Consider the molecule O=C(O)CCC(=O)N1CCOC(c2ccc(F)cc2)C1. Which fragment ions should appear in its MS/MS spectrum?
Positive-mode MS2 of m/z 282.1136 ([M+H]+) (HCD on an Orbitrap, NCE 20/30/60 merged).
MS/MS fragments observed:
44.0493 46 C2H6N+
45.0333 6 C2H5O+
55.0176 30 C3H3O+
55.0540 9 C4H7+
70.0284 7 C3H4NO+
72.0442 13 C3H6NO+
73.0281 7 C3H5O2+
98.0598 25 C5H8NO+
101.0231 16 C4H5O3+
109.0445 11 C7H6F+
126.0548 81 C6H8NO2+
137.0631 8 C8H8FN+
164.0870 19 C10H11FN+
182.0975 87 C10H13FNO+
236.1084 6 C13H15FNO2+
264.1029 100 C14H15FNO3+
282.1137 26 C14H17FNO4+
